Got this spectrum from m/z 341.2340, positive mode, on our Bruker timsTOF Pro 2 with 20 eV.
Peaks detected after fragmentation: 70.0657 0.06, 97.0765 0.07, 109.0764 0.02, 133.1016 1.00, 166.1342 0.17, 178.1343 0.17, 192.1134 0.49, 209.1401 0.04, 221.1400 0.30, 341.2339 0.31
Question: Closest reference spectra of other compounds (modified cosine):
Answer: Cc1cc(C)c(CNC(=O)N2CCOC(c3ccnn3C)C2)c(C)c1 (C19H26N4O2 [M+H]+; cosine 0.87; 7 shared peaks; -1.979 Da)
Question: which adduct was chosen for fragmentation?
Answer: [M+H]+
Question: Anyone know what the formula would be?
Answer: C20H28N4O
Question: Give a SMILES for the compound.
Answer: Cc1cc(C)c(CNC(=O)N2CCCC2Cc2ccnn2C)c(C)c1
Question: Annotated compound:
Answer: (2S)-2-[(1-methyl-1H-pyrazol-5-yl)methyl]-N-[(2,4,6-trimethylphenyl)methyl]pyrrolidine-1-carboxamide
